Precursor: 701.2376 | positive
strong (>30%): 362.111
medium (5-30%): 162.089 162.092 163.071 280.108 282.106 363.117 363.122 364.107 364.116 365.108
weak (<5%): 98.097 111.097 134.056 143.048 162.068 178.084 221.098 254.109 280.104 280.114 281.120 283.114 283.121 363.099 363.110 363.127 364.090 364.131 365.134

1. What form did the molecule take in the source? [2M+Na]+
2. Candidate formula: C17H22ClNO4
3. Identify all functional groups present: ester; amide; methoxy; benzene ring; aryl chloride
4. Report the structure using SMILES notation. COC(=O)C1(NC(=O)COc2ccc(Cl)cc2C)CCCCC1
5. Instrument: Bruker timsTOF Pro 2
6. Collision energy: 60 eV
7. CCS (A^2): 272.0
